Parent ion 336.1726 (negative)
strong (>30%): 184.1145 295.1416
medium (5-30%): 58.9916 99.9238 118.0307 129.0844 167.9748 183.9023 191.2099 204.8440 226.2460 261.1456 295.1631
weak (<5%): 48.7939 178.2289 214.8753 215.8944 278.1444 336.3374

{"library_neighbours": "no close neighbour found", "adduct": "[M-H]-", "neutral_mass": "337.1790", "formula": "C20H23N3O2", "smiles": "CCc1onc(C)c1NC(=O)N1C2C=C(c3ccccc3)CC1CC2", "instrument": "Bruker timsTOF Pro 2", "collision_energy": "stepped 20/40/60 eV", "ccs": "206.7"}
